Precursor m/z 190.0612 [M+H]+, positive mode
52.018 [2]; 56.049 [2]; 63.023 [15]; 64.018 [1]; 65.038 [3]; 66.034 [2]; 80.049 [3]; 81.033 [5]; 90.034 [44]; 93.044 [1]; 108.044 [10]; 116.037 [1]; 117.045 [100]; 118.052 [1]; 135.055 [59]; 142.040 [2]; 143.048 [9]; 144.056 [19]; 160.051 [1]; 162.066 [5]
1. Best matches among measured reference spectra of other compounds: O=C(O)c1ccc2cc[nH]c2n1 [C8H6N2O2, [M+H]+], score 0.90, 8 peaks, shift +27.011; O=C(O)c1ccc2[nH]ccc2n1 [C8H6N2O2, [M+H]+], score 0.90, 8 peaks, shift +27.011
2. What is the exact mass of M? 189.0538
3. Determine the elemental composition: C9H7N3O2
4. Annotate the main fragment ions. 144.056 C8H6N3+, 143.048 C8H5N3+, 108.044 C6H6NO+, 90.034 C6H4N+, 63.023 C5H3+
5. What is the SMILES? O=C(O)c1cccc(-n2cccn2)n1
6. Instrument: Orbitrap ID-X
7. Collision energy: 60% (normalized)
